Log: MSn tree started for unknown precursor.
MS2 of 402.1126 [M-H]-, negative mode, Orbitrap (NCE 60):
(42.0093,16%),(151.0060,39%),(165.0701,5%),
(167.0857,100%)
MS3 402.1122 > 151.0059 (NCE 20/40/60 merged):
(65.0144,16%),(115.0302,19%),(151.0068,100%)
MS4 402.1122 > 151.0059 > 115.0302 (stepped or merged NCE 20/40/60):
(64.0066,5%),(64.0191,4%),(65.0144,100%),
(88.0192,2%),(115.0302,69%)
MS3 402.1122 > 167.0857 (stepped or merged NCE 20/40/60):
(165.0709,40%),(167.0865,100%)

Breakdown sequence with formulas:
C22H17ClN5O- -(C9H6ClN5O)-> C13H11-
Molecular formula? C22H18ClN5O. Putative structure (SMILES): O=C(NCc1nnnn1-c1ccc(Cl)cc1)C(c1ccccc1)c1ccccc1.
